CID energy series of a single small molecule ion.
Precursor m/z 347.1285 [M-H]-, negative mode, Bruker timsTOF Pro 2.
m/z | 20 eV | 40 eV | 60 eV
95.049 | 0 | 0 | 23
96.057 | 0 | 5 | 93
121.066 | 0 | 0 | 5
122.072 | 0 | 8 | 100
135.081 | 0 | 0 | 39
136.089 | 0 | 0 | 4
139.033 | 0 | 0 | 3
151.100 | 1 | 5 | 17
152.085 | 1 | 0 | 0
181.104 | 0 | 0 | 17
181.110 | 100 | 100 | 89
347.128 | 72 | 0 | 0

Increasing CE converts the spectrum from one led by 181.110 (C8H13N4O-) to one led by 122.072 (C6H8N3-).
formula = C17H21ClN4O2
smiles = C1CC(CNC(=O)Cc2ccc(C)cc2Cl)C(c2nnc(C)[nH]2)O1
